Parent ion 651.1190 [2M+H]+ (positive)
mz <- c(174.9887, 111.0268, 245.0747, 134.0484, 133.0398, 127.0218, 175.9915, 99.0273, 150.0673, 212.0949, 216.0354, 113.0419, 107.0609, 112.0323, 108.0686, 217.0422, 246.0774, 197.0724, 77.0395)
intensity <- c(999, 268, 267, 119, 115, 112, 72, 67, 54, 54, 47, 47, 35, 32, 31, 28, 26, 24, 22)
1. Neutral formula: C13H15N3O3S2
2. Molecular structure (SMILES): CCc1ccc(S(=O)(=O)Nc2cccc(NC(N)=O)c2)s1
3. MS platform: Bruker timsTOF Pro 2
4. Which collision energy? 60 eV
5. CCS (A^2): 241.8
